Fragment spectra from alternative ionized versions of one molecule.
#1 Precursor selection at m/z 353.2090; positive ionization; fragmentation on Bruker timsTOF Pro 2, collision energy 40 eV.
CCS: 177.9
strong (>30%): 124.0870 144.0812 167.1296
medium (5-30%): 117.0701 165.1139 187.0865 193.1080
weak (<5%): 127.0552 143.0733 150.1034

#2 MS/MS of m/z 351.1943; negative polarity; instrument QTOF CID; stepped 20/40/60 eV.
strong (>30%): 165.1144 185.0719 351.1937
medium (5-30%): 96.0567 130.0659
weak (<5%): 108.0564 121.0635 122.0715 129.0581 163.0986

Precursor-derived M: 352.2017 from 353.2090 as [M+H]+; 352.2016 from 351.1943 as [M-H]-.
Formula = C19H24N6O
Fragments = from the [M-H]- precursor, 185.0719 C11H9N2O-, 165.1144 C8H13N4-, 130.0659 C9H8N-, 108.0564 C5H6N3-, 96.0567 C4H6N3-
Smiles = c1c(CCNC(=O)N2CCN(c3cc(C)[nH]n3)CC2)[nH]c2ccccc12
Name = N-[2-(1H-indol-2-yl)ethyl]-4-(5-methyl-1H-pyrazol-3-yl)piperazine-1-carboxamide
